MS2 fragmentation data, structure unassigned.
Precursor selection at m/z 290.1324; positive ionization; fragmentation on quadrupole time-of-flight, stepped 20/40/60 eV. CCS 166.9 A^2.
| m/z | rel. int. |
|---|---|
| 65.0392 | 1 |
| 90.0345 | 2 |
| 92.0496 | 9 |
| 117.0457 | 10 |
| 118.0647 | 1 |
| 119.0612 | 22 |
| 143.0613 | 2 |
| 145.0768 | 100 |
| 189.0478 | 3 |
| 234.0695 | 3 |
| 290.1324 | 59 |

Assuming [M+H-H2O]+, subtracting the adduct gives 290.1324 + 17.0033 = 307.1357 Da for the neutral.
Accurate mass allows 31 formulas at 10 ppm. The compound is C15H21N3O2S (+0.8 ppm, 7 rings plus double bonds).
Product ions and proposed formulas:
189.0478 C10H9N2S+, loss of C5H11NO
145.0768 C9H9N2+, loss of C6H11NOS
119.0612 C7H7N2+, loss of C8H13NOS
117.0457 C7H5N2+, loss of C8H15NOS
The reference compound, Cc1cccc2nc(CS(=O)CC(=O)NC(C)(C)C)cn12, has the formula C15H21N3O2S.
